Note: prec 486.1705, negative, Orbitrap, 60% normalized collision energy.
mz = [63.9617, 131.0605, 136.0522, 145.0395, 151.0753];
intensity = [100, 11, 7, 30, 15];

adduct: [M-H]-
formula: C24H29N3O6S
precursor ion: C24H28N3O6S-
smiles: COc1cc(CS(=O)(=O)c2nc3ccccc3n2CC(=O)N2CC(C)OC(C)C2)cc(OC)c1
